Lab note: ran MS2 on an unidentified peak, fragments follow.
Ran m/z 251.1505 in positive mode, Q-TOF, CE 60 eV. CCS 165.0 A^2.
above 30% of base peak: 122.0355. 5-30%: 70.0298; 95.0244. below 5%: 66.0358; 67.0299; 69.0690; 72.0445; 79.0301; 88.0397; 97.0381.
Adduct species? [M+H]+
Which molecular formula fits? C12H18N4O2
Structure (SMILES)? CC(C)C1CN(C(=O)Nc2ccnnc2)CCO1
Chemical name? 2-(propan-2-yl)-N-(pyridazin-4-yl)morpholine-4-carboxamide
